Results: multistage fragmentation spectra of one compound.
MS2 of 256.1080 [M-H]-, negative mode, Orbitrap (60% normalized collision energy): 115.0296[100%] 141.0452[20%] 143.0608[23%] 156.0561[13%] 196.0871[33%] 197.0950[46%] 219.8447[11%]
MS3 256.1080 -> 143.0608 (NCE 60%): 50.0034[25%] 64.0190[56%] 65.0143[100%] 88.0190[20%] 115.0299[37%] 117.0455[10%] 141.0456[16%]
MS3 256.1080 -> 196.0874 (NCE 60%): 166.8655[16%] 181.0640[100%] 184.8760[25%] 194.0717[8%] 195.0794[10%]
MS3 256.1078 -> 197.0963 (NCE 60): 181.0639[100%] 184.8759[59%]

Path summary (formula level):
C14H14N3O2- -(C2H4O2)-> C12H10N3-
{"formula": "C14H15N3O2", "smiles": "C1(c2nn(C)c3nc(C4CC4)cc(C(=O)O)c23)CC1", "name": "3,6-Dicyclopropyl-1-methyl-1H-pyrazolo[3,4-b]pyridine-4-carboxylic acid"}
